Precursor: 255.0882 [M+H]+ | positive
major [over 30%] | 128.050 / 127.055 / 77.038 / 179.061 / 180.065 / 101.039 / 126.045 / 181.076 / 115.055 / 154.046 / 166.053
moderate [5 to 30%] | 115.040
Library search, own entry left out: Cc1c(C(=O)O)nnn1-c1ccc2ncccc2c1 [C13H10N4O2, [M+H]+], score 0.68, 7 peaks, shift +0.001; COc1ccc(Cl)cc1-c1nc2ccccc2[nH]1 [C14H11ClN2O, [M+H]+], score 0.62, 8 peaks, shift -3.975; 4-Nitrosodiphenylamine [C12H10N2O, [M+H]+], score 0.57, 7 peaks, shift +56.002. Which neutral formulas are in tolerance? C13H10N4O2 (+2.2 ppm), C11H15N2O3P (-4.4 ppm), C9H18O6S (-5.8 ppm), C8H16FN2O4P (-8.8 ppm); 18 CHNOPSFCl formulas within 10 ppm. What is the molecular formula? C13H10N4O2. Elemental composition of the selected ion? C13H11N4O2+. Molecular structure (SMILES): Cc1c(C(=O)O)nnn1-c1cccc2ncccc12. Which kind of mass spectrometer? Bruker timsTOF Pro 2. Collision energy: 60 eV. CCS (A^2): 241.0.
